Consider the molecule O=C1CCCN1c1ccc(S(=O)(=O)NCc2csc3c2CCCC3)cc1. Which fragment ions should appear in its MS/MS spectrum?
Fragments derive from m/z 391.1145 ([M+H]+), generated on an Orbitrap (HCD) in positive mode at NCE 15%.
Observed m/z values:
139.058 20 C8H11S+
149.023 35
151.057 167 C9H11S+
224.038 999 C10H10NO3S+
253.064 815 C11H13N2O3S+
391.111 43
